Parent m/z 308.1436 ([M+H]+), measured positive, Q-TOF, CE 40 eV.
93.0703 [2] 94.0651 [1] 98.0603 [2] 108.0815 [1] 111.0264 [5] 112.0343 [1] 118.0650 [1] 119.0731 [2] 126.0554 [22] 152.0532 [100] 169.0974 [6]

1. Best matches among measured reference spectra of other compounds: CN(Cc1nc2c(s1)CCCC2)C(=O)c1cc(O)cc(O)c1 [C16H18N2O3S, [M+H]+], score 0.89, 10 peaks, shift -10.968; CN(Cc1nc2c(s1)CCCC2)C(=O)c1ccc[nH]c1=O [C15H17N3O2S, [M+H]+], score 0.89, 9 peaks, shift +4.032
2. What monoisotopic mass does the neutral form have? 307.1354
3. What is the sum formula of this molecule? C15H21N3O2S
4. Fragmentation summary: 169.0974 C8H13N2O2+, 152.0532 C8H10NS+, 126.0554 C6H8NO2+
5. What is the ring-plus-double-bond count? 7
6. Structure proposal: CN(CCN1C(=O)CCC1=O)Cc1nc2c(s1)CCCC2
